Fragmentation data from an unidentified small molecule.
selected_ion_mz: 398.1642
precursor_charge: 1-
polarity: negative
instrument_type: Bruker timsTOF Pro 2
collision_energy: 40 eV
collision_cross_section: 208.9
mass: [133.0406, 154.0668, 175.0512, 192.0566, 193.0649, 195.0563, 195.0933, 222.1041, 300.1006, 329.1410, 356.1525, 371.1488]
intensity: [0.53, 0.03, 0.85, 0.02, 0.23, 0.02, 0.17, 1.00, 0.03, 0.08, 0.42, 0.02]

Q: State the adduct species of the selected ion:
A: [M-H]-
Q: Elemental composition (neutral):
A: C23H21N5O2
Q: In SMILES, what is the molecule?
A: c1(-c2cc(C(=O)Nc3cccc(NC(C)=O)c3)c3cnn(CC)c3n2)ccccc1
